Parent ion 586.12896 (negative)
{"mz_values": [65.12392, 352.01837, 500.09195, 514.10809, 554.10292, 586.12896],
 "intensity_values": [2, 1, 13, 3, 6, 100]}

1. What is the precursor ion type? [M-H]-
2. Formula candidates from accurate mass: C26H19ClF5N9 (-1.7 ppm), C32H27Cl2N3O4 (-2.8 ppm), C21H31ClF5NO8S (-2.8 ppm), C31H19ClFN9O (-3.9 ppm); 371 CHNOPSFCl formulas within 5 ppm
3. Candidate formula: C32H27Cl2N3O4
4. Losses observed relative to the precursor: CH4O (methanol) to 554.10292
5. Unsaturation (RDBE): 20
6. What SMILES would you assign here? COc1ccc2cc(-c3cc(-c4cc(Cl)cc(Cl)c4)nn3C(C)c3ccc(C(=O)NCCC(=O)O)cc3)ccc2c1
7. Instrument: Orbitrap ID-X
8. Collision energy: 20% (normalized)
